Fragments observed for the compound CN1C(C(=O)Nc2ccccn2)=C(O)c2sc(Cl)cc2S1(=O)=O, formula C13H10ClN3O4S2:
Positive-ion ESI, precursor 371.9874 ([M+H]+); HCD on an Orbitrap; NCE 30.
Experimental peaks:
# mass/charge	relative abundance
95.060	1.00
121.039	0.76
162.066	0.06
164.082	0.15
177.955	0.03
187.993	0.05
233.946	0.03
